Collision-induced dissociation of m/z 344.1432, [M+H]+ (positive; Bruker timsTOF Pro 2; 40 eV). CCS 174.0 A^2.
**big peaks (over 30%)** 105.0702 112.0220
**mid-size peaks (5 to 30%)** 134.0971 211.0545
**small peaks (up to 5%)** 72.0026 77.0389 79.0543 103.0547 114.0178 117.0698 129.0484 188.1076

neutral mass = 343.1354
precursor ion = C18H22N3O2S+
formula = C18H21N3O2S
smiles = Cc1csc(CNC(=O)C2CC(=O)N(CCc3ccccc3)C2)n1
